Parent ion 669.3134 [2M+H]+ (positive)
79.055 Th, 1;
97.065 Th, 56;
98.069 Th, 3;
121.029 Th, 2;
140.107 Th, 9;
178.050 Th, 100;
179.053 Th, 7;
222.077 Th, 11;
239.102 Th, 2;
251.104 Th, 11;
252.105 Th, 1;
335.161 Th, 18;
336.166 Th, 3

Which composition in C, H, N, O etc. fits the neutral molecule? C17H22N2O5
MS2 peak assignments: 335.161 C17H23N2O5+, 178.050 C9H8NO3+, 97.065 C6H9O+
2D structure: NC(=O)COc1cccc(C(=O)N2CCOC3(CCCOC3)C2)c1
Instrument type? Bruker timsTOF Pro 2
CE: 60 eV
CCS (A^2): 241.2
